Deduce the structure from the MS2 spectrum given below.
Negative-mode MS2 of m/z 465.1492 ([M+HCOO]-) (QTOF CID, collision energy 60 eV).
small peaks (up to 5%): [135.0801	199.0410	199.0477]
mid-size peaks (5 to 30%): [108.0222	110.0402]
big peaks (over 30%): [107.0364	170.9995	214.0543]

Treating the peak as [M+HCOO]- leaves a neutral of 465.1492 - 44.9982 = 420.1510 Da.
Considering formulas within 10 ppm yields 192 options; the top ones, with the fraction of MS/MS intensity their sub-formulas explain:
C22H18F2N6O 0.0 ppm, 100%
C18H23F3N2O6 +0.4 ppm, 100%
C24H24N2O3S +0.6 ppm, 100%
C21H25FN2O4S -2.2 ppm, 100%
Fragment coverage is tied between C21H25FN2O4S and C22H18F2N6O; the assignment is C21H25FN2O4S (-2.2 ppm, RDBE 10).
Explaining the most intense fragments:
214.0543 C9H12NO3S-, loss of C13H14FNO3
170.9995 C6H5NO3S-, loss of C16H21FNO3
110.0402 C6H5FN-, loss of C16H21NO6S
Fragment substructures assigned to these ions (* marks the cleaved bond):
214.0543 *N(*)S(=O)(=O)c1ccc(OCCC)cc1
110.0402 *Nc1ccc(F)cc1
Identified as N-(4-fluorophenyl)-1-(4-propoxybenzenesulfonyl)piperidine-4-carboxamide (C21H25FN2O4S); SMILES: O=S(=O)(c1ccc(OCCC)cc1)N1CCC(C(=O)Nc2ccc(F)cc2)CC1
